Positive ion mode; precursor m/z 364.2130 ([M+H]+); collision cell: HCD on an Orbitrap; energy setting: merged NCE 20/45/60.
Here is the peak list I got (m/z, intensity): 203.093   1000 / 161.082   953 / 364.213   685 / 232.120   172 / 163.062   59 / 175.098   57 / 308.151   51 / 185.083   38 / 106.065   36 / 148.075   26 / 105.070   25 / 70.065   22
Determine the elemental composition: C21H25N5O. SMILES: Cc1nc2ncnn2c(C)c1CCC(=O)N1CC(C)(C)C1c1ccccc1.
